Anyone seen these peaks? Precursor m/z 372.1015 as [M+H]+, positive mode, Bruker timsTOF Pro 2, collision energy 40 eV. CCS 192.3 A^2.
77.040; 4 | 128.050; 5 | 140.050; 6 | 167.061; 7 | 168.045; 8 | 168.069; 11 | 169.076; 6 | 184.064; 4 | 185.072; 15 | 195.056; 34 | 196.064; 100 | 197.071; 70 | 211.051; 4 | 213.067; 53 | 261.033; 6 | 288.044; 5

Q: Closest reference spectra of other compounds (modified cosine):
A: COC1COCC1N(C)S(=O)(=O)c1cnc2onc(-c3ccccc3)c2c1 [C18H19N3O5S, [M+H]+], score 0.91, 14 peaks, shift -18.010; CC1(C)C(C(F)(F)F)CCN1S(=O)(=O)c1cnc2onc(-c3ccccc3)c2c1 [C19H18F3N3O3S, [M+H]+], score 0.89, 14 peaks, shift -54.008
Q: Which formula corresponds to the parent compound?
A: C18H17N3O4S
Q: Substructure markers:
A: 77.040 = phenyl
Q: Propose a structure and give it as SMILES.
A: O=S(=O)(c1cnc2onc(-c3ccccc3)c2c1)N1CC2(CCOC2)C1
